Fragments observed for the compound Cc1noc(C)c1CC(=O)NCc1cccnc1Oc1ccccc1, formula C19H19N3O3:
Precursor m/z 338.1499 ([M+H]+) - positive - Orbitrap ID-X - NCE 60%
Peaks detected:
| m/z | rel. int. | ion |
|---|---|---|
| 184.0756 | 999 | C12H10NO+ |
| 129.0697 | 834 |  |
| 156.0806 | 706 | C11H10N+ |
| 183.0679 | 200 | C12H9NO+ |
| 166.0651 | 138 | C12H8N+ |
| 172.0757 | 117 | C11H10NO+ |
| 96.0443 | 111 | C5H6NO+ |
| 128.0619 | 110 |  |
| 68.0493 | 82 | C4H6N+ |
| 167.0729 | 74 | C12H9N+ |
| 155.0729 | 73 | C11H9N+ |
| 110.0599 | 67 | C6H8NO+ |
